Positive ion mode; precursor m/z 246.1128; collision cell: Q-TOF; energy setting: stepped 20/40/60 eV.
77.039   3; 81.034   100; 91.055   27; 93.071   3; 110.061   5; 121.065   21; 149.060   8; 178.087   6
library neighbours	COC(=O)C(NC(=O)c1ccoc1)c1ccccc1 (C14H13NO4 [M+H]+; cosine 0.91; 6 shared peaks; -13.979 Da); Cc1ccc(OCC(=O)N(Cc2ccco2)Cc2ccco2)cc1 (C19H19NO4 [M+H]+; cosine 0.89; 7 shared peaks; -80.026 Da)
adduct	[M+H]+
candidate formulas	C6H17ClFN5O2 (+0.2 ppm), C14H15NO3 (+1.3 ppm), C9H16ClN5O (+4.8 ppm), C8H16N5O2P (+5.6 ppm); 12 CHNOPSFCl formulas within 10 ppm
formula	C14H15NO3
rdbe	8
groups	amide; benzene ring; furan
smiles	Cc1cccc(OCC(=O)NCc2ccco2)c1
name	N-[(furan-2-yl)methyl]-2-(3-methylphenoxy)acetamide
